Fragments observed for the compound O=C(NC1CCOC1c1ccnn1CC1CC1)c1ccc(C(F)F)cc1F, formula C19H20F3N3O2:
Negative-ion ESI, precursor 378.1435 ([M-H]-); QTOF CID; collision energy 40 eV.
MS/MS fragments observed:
105.0145[0.08];125.0213[0.60];145.0276[1.00]
CCS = 187.7
